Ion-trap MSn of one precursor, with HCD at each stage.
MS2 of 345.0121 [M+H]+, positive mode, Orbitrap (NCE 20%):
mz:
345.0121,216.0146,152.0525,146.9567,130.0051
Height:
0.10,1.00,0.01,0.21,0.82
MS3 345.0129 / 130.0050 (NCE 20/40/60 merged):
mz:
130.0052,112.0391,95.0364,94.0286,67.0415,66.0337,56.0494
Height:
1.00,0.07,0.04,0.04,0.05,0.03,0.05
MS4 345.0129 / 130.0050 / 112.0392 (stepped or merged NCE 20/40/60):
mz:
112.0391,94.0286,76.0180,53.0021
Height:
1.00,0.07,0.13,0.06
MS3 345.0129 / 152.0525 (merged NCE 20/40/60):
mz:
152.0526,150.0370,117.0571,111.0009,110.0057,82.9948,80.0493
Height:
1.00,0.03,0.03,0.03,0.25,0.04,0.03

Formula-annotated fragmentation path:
C13H14ClN2O3S2+, minus C8H9NO2S2 gives C5H5ClNO+
- Neutral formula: C13H13ClN2O3S2
- Structure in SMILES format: O=S(=O)(c1cccs1)N1CCC(Oc2ccncc2Cl)C1
